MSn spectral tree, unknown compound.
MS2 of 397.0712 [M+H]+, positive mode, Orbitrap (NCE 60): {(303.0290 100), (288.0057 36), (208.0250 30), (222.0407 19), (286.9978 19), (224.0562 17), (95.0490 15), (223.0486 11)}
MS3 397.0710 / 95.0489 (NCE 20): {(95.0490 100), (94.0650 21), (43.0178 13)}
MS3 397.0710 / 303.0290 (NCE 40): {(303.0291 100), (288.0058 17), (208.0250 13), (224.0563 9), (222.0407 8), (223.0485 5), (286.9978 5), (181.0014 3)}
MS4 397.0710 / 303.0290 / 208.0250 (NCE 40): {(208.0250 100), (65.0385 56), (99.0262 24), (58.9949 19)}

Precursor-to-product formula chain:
C17H21N2O3S3+, minus C11H14N2O2S3 gives C6H7O+
C17H21N2O3S3+, minus C6H6O gives C11H15N2O2S3+, minus CH5NO2S gives C10H10NS2+
{"formula": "C17H20N2O3S3", "smiles": "Cc1ccc(CNS(=O)(=O)c2cc(-c3nc(C(C)(C)C)cs3)cs2)o1", "name": "4-(4-tert-butyl-1,3-thiazol-2-yl)-N-[(5-methylfuran-2-yl)methyl]thiophene-2-sulfonamide"}
